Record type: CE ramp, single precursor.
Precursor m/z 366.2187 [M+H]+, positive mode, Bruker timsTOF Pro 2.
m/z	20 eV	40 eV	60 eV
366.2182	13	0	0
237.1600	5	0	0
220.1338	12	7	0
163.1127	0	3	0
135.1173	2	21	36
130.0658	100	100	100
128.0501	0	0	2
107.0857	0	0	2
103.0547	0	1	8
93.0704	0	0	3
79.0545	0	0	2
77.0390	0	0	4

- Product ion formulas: 220.1338 C13H18NO2+; 135.1173 C10H15+; 130.0658 C9H8N+
- Best-fit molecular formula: C22H27N3O2
- SMILES: O=C(CNC(=O)C12CC3CC(CC(C3)C1)C2)NCc1cc2ccccc2[nH]1
